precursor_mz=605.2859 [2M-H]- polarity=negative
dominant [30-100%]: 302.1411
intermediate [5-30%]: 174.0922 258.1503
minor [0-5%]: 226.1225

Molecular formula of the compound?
C17H21NO4
Which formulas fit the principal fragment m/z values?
302.1411 C17H20NO4-; 258.1503 C16H20NO2-; 174.0922 C11H12NO-
Structure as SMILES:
COC1(C(=O)O)CCN(C(=O)C2CCc3ccccc3C2)C1
Instrument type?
Bruker timsTOF Pro 2
Energy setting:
20/40/60 eV combined
CCS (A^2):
243.4
